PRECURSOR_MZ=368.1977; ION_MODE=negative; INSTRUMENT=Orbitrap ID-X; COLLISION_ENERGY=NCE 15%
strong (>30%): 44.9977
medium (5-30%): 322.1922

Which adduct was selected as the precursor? [M+HCOO]-. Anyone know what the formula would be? C20H25N3O. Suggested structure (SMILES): Cc1ccc(C)c(C(=O)NCC2CCN(c3ccncc3)CC2)c1. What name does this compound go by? 2,5-dimethyl-N-{[1-(pyridin-4-yl)piperidin-4-yl]methyl}benzamide.
